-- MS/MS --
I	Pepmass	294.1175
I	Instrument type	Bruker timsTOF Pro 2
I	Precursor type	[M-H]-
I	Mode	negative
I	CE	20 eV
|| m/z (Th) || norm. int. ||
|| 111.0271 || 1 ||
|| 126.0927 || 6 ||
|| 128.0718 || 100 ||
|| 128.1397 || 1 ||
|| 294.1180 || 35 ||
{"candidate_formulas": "C15H21NO3S (+1.9 ppm), C13H23F2NS2 (+2.6 ppm), C10H16F3N5O2 (-2.8 ppm), C11H20F2N3O2P (-4.6 ppm), C16H14FN5 (+4.9 ppm); 20 CHNOPSFCl formulas within 10 ppm", "formula": "C15H21NO3S", "fragments": "128.0718 C6H10NO2-, 126.0927 C7H12NO-", "smiles": "C1CCN(C(=O)CCCc2ccc(C)s2)C(C(=O)O)C1"}
